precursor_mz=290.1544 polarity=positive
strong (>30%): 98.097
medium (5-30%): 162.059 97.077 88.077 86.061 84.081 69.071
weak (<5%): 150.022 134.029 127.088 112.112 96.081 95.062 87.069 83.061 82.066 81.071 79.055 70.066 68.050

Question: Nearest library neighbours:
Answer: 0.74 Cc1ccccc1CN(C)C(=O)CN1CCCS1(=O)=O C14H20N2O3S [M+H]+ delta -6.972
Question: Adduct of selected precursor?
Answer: [M+H]+
Question: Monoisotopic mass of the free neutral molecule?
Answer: 289.1460
Question: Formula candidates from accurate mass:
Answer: C17H20FNO2 (-2.4 ppm), C10H17F2N7O (+3.0 ppm), C12H23N3O3S (+3.8 ppm), C15H19F4N (+6.1 ppm), C14H21F2NO3 (-6.3 ppm); 19 CHNOPSFCl formulas within 10 ppm
Question: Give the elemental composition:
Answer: C12H23N3O3S
Question: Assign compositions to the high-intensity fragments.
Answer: 98.097 C6H12N+; 97.077 C5H9N2+; 88.077 C4H10NO+
Question: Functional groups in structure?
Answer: methoxy; nitrile; sulfonamide; piperidine
Question: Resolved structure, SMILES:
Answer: COCCN(CCC#N)S(=O)(=O)N1CCCC(C)C1
Question: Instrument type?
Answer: Bruker timsTOF Pro 2
Question: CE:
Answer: 40 eV
Question: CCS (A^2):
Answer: 157.5
